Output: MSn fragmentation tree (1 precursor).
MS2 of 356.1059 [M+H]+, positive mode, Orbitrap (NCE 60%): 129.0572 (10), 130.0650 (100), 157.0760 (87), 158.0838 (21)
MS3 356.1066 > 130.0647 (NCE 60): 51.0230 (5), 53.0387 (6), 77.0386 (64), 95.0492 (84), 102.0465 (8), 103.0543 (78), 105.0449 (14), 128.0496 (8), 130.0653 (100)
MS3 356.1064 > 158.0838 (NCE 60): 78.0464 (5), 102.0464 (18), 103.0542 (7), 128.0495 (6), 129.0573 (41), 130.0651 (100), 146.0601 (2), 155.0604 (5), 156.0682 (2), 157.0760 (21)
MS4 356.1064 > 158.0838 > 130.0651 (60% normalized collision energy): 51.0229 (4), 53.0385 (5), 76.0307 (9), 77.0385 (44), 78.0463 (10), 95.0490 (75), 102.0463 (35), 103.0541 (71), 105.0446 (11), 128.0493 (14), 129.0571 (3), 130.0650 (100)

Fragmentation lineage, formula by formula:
C18H18N3O3S+ -(C9H10N2O3S)-> C9H8N+
C18H18N3O3S+ -(C8H8NO3S)-> C10H10N2+ -(CH2N)-> C9H8N+
Q: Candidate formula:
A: C18H17N3O3S
Q: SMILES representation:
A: CNC(=O)c1ccc(S(=O)(=O)N(C)c2cccc3cccnc23)cc1
